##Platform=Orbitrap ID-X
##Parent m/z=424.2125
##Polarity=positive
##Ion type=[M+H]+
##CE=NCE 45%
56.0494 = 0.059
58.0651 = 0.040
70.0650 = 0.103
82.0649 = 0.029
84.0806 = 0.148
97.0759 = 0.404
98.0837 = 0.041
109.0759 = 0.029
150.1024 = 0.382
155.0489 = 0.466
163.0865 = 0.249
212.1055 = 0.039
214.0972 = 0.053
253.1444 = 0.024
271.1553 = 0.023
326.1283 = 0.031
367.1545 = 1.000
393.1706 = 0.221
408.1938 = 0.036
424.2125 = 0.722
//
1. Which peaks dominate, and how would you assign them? 393.1706 C25H21N4O+; 367.1545 C23H19N4O+; 155.0489 C11H7O+; 150.1024 C8H12N3+; 97.0759 C5H9N2+
2. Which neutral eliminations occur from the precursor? CH5N (methylamine) to 393.1706
3. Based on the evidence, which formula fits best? C26H25N5O
4. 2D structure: CN1CCN(c2ccc(-c3ccc(NC(=O)c4cccc5ccccc45)cc3)nn2)CC1
